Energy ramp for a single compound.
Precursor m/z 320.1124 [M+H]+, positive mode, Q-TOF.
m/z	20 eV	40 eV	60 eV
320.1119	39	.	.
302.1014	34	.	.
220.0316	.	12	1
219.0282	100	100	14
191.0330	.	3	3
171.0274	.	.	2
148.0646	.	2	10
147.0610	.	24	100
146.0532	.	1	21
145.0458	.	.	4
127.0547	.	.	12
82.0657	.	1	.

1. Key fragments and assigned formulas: 302.1014 C17H17FNOS+, 219.0282 C12H8FOS+
2. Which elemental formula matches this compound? C17H18FNO2S
3. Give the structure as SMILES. C1(C)(O)CCN(C(=O)c2cc(C)c(-c3ccc(F)cc3)s2)C1
